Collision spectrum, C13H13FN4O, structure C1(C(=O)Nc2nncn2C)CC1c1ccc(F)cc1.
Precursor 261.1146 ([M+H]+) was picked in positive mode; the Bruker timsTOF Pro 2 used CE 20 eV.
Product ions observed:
masses = [99.0674, 125.0462, 135.0612, 145.0454, 163.0559, 261.1154];
heights = [100, 6, 9, 7, 50, 19];
ion = ["C3H7N4+", "C4H5N4O+", "C9H8F+", "C10H6F+", "C10H8FO+", "C13H14FN4O+"]
Ion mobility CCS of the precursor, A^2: 166.2
